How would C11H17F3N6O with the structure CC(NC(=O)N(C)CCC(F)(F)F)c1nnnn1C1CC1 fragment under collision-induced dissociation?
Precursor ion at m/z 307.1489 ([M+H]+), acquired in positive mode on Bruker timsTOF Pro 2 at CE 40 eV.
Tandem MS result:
{70.029, 18}  {85.040, 6}  {90.035, 100}  {113.046, 16}  {128.069, 25}  {137.071, 9}  {154.048, 36}  {180.089, 4}
